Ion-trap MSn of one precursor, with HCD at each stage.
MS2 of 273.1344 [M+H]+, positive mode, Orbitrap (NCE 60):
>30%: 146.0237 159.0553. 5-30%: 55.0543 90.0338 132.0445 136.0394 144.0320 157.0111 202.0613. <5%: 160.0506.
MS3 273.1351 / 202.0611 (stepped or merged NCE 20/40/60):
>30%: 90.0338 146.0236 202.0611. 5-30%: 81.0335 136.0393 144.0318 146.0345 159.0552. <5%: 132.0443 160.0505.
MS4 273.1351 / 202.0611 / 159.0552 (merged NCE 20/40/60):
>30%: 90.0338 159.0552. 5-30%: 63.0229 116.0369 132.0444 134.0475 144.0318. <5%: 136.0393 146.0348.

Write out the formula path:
C14H17N4O2+, minus C4H9N gives C10H8N3O2+, minus CHNO gives C9H7N2O+
formula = C14H16N4O2
smiles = Cc1nnc(-c2ccc(NC(=O)N3CCCC3)cc2)o1
